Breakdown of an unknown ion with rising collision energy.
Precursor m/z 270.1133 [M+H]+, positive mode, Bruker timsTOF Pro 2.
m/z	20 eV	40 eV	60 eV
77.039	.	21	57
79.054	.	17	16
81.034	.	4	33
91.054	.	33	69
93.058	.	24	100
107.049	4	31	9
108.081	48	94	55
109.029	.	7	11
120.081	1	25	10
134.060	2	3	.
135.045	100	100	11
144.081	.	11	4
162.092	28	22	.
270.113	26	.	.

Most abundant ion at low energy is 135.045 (C8H7O2+); at high energy it is 93.058 (C6H7N+).
1. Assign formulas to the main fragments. 162.092 C10H12NO+, 144.081 C10H10N+, 135.045 C8H7O2+, 120.081 C8H10N+, 109.029 C6H5O2+, 108.081 C7H10N+, 107.049 C7H7O+, 93.058 C6H7N+
2. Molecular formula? C16H15NO3
3. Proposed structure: Cc1cccc(NC(=O)C2COc3ccccc3O2)c1
